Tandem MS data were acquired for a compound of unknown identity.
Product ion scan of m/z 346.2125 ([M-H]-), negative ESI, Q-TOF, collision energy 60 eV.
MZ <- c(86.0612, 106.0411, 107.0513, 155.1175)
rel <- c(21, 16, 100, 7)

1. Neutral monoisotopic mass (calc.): 347.2209
2. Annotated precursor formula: C19H28N3O3-
3. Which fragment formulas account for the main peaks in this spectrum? 155.1175 C8H15N2O-; 107.0513 C7H7O-; 86.0612 C4H8NO-
4. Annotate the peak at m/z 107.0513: C7H7O-
5. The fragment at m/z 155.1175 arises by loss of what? C11H13NO2
6. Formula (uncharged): C19H29N3O3
7. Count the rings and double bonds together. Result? 7
8. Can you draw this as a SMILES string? C1CC(C(=O)NCC)CN(C(=O)NC(C)COc2cccc(C)c2)C1
